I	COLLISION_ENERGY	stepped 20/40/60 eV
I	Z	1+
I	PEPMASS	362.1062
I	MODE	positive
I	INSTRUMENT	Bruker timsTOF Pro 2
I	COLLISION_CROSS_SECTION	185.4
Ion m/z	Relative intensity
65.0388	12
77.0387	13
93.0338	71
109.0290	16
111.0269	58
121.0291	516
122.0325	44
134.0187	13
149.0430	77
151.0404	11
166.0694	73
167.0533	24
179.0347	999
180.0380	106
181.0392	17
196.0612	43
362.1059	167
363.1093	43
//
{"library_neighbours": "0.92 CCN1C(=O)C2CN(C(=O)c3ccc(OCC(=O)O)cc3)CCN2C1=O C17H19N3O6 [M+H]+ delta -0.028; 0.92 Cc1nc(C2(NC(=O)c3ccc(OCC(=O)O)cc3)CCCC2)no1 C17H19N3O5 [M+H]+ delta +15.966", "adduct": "[M+H]+", "neutral_mass": "361.0984", "formula": "C18H19NO5S", "precursor_ion": "C18H20NO5S+", "groups": "carboxylic acid, amide, benzene ring, thiophene", "smiles": "CC1(CNC(=O)c2ccc(OCC(=O)O)cc2)OCCc2sccc21"}
